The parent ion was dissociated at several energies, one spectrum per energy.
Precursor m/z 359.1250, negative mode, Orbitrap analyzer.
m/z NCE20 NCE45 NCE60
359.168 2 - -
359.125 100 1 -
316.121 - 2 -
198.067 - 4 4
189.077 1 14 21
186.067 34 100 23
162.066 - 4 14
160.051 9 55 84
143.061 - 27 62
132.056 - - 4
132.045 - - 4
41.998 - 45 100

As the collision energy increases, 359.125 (C19H15N6O2-) gives way to 41.998 (CNO-) as the dominant ion.
Selected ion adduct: [M-H]-
What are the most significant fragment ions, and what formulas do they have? 189.077 C9H9N4O-; 186.067 C10H8N3O-; 162.066 C8H8N3O-; 160.051 C8H6N3O-; 143.061 C9H7N2-; 41.998 CNO-
Identify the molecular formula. C19H16N6O2
Known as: 7-[(3-phenyl-1H-pyrazol-5-yl)carbonyl]-5,6,7,8-tetrahydropyrazolo[1,5-a]pyrido[4,3-d]pyrimidin-9(1H)-one
Identify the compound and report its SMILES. O=C(c1cc(-c2ccccc2)n[nH]1)N1CCc2nc3cc[nH]n3c(=O)c2C1
